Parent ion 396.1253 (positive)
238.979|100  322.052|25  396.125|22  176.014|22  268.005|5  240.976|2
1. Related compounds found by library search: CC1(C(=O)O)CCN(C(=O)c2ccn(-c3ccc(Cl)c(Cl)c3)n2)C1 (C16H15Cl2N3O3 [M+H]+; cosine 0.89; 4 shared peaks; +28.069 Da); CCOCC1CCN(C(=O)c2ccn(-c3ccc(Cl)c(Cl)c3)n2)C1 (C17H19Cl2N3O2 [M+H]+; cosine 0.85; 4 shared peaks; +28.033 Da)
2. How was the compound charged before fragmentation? [M+H]+
3. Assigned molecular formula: C19H23Cl2N3O2
4. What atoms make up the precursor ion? C19H24Cl2N3O2+
5. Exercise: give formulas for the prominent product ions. 322.052 C15H14Cl2N3O+, 268.005 C11H8Cl2N3O+, 238.979 C10H5Cl2N2O+
6. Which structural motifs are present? amide, benzene ring, piperidine, pyrazole, aryl chloride
7. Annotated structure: CC(C)COC1CCN(C(=O)c2ccn(-c3ccc(Cl)c(Cl)c3)n2)CC1
8. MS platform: Bruker timsTOF Pro 2
9. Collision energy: stepped 20/40/60 eV
10. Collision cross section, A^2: 202.0
